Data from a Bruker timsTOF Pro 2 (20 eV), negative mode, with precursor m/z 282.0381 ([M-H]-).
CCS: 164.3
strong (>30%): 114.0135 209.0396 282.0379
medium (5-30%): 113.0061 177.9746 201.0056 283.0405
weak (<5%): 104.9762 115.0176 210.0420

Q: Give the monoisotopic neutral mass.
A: 283.0449
Q: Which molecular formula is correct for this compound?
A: C11H13N3O2S2
Q: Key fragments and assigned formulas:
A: 177.9746 C3H4N3O2S2-; 114.0135 C3H4N3S-
Q: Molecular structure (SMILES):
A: Cc1nnc(NS(=O)(=O)CCc2ccccc2)s1
Q: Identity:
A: N-(5-methyl-1,3,4-thiadiazol-2-yl)-2-phenylethane-1-sulfonamide
